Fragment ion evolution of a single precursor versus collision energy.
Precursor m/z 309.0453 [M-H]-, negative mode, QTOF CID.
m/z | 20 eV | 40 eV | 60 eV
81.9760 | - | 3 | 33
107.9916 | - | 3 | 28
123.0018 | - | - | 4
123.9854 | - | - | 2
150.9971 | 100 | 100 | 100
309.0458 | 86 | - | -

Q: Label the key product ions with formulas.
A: 150.9971 C6H3N2OS-
Q: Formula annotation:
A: C15H10N4O2S
Q: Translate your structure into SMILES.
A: O=c1[nH]c2ccccc2nc1Cn1cnc2ccsc2c1=O
